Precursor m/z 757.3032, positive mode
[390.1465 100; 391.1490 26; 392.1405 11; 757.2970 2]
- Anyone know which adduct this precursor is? [2M+Na]+
- What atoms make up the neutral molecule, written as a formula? C17H25N3O4S
- Give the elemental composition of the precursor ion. C34H50N6NaO8S2+
- MS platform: Bruker timsTOF Pro 2
- Energy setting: stepped 20/40/60 eV
- CCS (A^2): 253.2
